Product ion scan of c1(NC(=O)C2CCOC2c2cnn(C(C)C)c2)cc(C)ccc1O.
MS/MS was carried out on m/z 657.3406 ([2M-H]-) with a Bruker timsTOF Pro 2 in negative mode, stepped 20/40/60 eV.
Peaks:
strong (>30%): 328.1667 [C18H22N3O3-]
medium (5-30%): 122.0614 [C7H8NO-] 298.1563 [C17H20N3O2-]
weak (<5%): 253.1337 [C16H17N2O-]
